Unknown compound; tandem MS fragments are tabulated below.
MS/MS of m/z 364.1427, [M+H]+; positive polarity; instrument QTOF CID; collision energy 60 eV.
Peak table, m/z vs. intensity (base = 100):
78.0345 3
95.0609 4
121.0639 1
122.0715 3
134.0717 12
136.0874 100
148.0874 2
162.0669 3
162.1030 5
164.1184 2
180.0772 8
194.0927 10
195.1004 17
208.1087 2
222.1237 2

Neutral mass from [M+H]+: 364.1427 - 1.0073 = 363.1354 Da.
Within 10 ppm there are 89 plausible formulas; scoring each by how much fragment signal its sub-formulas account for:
C13H19F2N5O5 0.0 ppm, 100%
C18H22ClN3O3 +1.3 ppm, 100%
C17H22N3O4P +1.7 ppm, 100%
Explained-intensity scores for C18H22ClN3O3 and C13H19F2N5O5 are indistinguishable; the molecular formula is C18H22ClN3O3 (+1.3 ppm, RDBE 9).
So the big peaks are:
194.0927 C9H12N3O2+, loss of C9H11ClO
180.0772 C8H10N3O2+, loss of C10H13ClO
162.1030 C9H12N3+, loss of C9H11ClO3
136.0874 C7H10N3+, loss of C11H13ClO3
134.0717 C7H8N3+, loss of C11H15ClO3
Formula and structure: C18H22ClN3O3; COC(=O)C1CCn2c(CCCOc3ccc(Cl)cc3C)nnc2C1
